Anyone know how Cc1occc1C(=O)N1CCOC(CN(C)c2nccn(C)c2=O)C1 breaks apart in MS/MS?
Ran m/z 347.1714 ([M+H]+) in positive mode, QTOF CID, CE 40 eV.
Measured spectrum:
m/z 109.0287 ... 100 | 178.0982 ... 21 | 152.0817 ... 11 | 196.1088 ... 8 | 153.0550 ... 3 | 111.0556 ... 3 | 137.0716 ... 2 | 80.0495 ... 2.
CCS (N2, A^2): 178.2
